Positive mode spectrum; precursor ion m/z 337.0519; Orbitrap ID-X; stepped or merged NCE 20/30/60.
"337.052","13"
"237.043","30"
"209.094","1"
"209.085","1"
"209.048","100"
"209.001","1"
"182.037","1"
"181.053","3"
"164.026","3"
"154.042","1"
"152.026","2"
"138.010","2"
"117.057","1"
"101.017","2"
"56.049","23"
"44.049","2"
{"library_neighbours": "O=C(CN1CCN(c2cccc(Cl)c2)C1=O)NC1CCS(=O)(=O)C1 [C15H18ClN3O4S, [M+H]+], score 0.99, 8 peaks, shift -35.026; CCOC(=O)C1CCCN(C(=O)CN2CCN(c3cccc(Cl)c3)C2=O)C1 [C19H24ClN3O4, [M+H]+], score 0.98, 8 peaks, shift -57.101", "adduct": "[M+H]+", "neutral_mass": "336.0448", "candidate_formulas": "C10H18ClFO7S (+0.1 ppm), C14H13ClN4O2S (-0.4 ppm), C11H16N2O6S2 (-1.1 ppm), C13H17ClO6S (+3.5 ppm), C7H16Cl2FN6O2P (+3.8 ppm); 62 CHNOPSFCl formulas within 5 ppm", "formula": "C14H13ClN4O2S", "fragments": "237.043 C11H10ClN2O2+; 209.048 C10H10ClN2O+; 181.053 C9H10ClN2+; 164.026 C9H7ClN+; 56.049 C3H6N+", "groups": "amide, urea, benzene ring, thiazole, aryl chloride", "smiles": "O=C(CN1CCN(c2cccc(Cl)c2)C1=O)Nc1nccs1"}
